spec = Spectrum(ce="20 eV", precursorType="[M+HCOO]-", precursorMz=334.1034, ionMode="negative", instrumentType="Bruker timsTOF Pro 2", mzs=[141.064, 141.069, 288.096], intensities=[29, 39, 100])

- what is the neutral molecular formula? C12H14F3N3O2
- Report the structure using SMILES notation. c1(C(=O)NCC(=O)NC(C)C)cccnc1C(F)(F)F
